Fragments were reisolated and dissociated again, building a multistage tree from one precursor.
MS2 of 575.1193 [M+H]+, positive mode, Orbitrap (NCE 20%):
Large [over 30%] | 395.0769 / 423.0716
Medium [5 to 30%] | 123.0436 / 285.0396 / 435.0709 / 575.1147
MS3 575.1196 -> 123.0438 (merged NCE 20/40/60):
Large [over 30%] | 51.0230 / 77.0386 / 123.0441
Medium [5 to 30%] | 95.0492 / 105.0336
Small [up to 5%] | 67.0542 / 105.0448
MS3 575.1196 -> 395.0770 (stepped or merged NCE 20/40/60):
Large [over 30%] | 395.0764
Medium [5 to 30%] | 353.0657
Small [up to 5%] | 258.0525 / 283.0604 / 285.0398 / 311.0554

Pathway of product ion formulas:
C30H23O12+ -(C23H16O10)-> C7H7O2+
C30H23O12+ -(C9H8O4)-> C21H15O8+
Question: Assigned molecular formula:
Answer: C30H22O12
Question: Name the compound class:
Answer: Phenylpropanoids and polyketides > 2-arylbenzofuran flavonoids
Question: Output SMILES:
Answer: O=C1Oc2cc(O)c3c(c2C12c1c(O)cc(O)cc1OC2c1ccc(O)c(O)c1)OC(c1ccc(O)c(O)c1)C(O)C3
